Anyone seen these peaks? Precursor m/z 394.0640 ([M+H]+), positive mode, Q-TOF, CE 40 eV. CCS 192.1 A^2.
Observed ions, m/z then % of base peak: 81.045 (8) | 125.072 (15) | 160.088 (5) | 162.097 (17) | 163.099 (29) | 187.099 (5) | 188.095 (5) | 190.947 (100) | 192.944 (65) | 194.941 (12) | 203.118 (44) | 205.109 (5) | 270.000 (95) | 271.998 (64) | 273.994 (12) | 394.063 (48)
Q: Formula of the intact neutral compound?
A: C17H14Cl2FN5O
Q: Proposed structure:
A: Cc1cc(-n2nc(C)cc2NC(=O)c2cc(F)c(Cl)cc2Cl)nc(C)n1
